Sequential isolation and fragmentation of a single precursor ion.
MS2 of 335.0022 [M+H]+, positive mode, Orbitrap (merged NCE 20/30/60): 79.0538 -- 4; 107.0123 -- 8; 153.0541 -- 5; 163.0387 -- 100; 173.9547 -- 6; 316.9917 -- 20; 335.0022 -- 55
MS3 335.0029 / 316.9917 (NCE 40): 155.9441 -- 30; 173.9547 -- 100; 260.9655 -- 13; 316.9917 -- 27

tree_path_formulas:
C14H12BrN2O3+, minus H2O gives C14H10BrN2O2+
Question: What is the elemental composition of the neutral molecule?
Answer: C14H11BrN2O3
Question: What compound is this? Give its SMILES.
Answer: O=C(Nc1ccc(Br)cn1)c1ccc2c(c1)OCCO2
Question: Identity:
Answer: N-(5-bromopyridin-2-yl)-2,3-dihydro-1,4-benzodioxine-6-carboxamide
